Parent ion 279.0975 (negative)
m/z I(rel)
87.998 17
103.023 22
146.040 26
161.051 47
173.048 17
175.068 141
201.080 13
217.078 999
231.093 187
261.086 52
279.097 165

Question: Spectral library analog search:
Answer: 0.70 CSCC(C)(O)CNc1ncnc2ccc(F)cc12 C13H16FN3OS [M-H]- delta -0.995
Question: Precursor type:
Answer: [M-H]-
Question: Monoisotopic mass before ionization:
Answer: 280.1046
Question: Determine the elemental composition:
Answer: C14H17FN2OS
Question: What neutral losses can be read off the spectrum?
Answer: H2O (water) to 261.086; CH4S (methanethiol) to 231.093
Question: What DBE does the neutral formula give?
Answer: 7
Question: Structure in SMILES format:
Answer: C(C)(O)(CNc1ccc2ccc(F)cc2n1)CSC
Question: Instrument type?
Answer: Bruker timsTOF Pro 2
Question: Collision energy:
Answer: 20 eV
Question: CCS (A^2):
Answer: 163.7
